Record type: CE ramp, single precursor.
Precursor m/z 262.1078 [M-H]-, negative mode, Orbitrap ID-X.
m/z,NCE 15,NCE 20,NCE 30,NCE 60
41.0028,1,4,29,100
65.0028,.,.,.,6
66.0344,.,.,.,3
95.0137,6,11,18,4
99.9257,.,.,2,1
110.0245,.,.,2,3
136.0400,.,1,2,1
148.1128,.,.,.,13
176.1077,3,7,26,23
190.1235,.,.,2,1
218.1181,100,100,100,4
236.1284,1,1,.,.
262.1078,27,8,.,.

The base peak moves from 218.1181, C13H16NO2-, at the lowest energy to 41.0028, C2HO-, at the highest.
1. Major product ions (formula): 218.1181 C13H16NO2-; 176.1077 C11H14NO-; 148.1128 C10H14N-; 95.0137 C5H3O2-; 41.0028 C2HO-
2. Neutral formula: C14H17NO4
3. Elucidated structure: O=C(O)c1ccc(C(=O)N2CC3CCCCC3C2)o1
